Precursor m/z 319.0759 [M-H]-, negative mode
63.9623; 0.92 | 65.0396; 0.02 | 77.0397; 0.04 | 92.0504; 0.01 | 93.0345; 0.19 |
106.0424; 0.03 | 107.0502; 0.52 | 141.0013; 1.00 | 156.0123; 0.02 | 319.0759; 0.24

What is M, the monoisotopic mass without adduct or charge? 320.0831
Formula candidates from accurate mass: C15H16N2O4S (+0.3 ppm), C23H12O2 (-1.7 ppm), C7H16Cl2F2N8 (-3.5 ppm); 43 CHNOPSFCl formulas within 5 ppm
Chemical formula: C15H16N2O4S
Identity: 2-(2-methylphenoxy)-N'-(phenylsulfonyl)acetohydrazide
Structure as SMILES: Cc1ccccc1OCC(=O)NNS(=O)(=O)c1ccccc1
Instrument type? Orbitrap ID-X, MSn scans merged into one pseudo-MS2
Which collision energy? stepped or merged NCE 20/30/40/60
